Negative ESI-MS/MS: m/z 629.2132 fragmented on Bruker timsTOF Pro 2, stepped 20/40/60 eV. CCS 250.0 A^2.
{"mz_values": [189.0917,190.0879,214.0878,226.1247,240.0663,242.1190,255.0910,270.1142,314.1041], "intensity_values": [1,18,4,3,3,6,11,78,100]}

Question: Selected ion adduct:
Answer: [2M-H]-
Question: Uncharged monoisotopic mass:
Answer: 315.1107
Question: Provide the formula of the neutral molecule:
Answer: C17H17NO5
Question: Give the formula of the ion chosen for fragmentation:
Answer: C34H33N2O10-
Question: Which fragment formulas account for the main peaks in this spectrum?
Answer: 314.1041 C17H16NO5-, 270.1142 C16H16NO3-, 242.1190 C15H16NO2-, 214.0878 C13H12NO2-, 190.0879 C11H12NO2-
Question: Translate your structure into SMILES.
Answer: CC1(C)Cc2ccc(C(=O)NCc3ccc(C(=O)O)o3)cc2O1
